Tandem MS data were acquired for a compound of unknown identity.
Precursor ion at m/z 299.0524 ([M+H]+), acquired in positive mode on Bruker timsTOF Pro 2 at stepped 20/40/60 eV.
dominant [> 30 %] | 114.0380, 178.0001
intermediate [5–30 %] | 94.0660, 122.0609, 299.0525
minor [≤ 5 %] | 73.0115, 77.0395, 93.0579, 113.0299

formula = C12H14N2O3S2
smiles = c1(C)nc(C)c(S(=O)(=O)Nc2c(C)cccc2O)s1
